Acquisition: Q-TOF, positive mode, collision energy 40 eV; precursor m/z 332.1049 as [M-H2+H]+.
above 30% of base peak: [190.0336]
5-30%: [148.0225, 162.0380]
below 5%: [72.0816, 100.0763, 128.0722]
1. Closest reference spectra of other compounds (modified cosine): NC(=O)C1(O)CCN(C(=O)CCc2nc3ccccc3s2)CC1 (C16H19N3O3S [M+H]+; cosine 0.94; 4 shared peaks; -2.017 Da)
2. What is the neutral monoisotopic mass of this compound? 333.1147
3. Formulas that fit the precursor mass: C10H24ClN3O5S (+2.3 ppm), C14H21F2N3S2 (-3.7 ppm), C16H19N3O3S (-4.3 ppm), C10H18F3N3O6 (-4.5 ppm), C12H25Cl2NO5 (+6.9 ppm); 70 CHNOPSFCl formulas within 10 ppm
4. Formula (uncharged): C16H19N3O3S
5. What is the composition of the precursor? C16H18N3O3S+
6. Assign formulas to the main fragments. 190.0336 C10H8NOS+; 162.0380 C9H8NS+; 148.0225 C8H6NS+
7. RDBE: 9
8. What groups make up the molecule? amide; lactam; thioether; benzene ring
9. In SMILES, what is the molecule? CC(C)(CNC(=O)C12CCC(=O)N1c1ccccc1S2)C(N)=O
10. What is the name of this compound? 2,2-dimethyl-3-({3-oxo-7-thia-2-azatricyclo[6.4.0.0,2,6]dodeca-1(12),8,10-trien-6-yl}formamido)propanamide
